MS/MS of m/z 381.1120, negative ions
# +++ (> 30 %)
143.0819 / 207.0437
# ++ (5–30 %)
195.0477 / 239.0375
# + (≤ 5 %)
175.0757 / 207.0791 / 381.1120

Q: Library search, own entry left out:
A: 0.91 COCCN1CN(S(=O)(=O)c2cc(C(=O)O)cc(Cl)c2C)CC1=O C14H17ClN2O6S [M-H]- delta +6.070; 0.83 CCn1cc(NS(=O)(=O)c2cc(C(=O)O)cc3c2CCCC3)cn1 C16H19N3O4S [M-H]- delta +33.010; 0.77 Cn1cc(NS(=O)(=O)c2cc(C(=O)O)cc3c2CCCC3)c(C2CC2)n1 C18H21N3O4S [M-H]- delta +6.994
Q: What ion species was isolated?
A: [M-H]-
Q: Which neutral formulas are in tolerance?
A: C12H23ClN6O4S (+0.7 ppm), C17H22N2O6S (-1.5 ppm), C9H21ClF2N6O6 (+3.6 ppm); 72 CHNOPSFCl formulas within 5 ppm
Q: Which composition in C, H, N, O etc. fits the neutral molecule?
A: C17H22N2O6S
Q: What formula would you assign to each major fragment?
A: 239.0375 C11H11O4S-, 207.0437 C6H11N2O4S-, 195.0477 C10H11O2S-, 175.0757 C11H11O2-, 143.0819 C6H11N2O2-
Q: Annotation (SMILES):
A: COCCN1CN(S(=O)(=O)c2cc(C(=O)O)cc3c2CCCC3)CC1=O
Q: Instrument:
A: Orbitrap ID-X
Q: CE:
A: NCE 30
